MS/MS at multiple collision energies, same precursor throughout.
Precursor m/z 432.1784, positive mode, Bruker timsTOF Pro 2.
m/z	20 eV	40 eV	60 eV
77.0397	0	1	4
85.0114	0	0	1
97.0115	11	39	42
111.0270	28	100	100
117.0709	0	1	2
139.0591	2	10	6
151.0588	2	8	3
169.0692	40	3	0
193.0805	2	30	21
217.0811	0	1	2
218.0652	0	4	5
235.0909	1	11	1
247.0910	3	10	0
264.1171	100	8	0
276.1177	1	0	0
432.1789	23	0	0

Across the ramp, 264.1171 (C13H18N3OS+) is the base peak at the low end and 111.0270 (C6H7S+) at the high end.
Q: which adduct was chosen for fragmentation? [M+H]+. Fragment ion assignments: 264.1171 C13H18N3OS+, 235.0909 C12H15N2OS+, 193.0805 C10H13N2S+, 169.0692 C9H13OS+, 139.0591 C8H11S+, 111.0270 C6H7S+, 97.0115 C5H5S+. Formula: C22H29N3O2S2. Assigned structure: CC(C)(CO)C(NCCC(=O)Nc1sc2c(c1C#N)CCCCC2)c1cccs1.
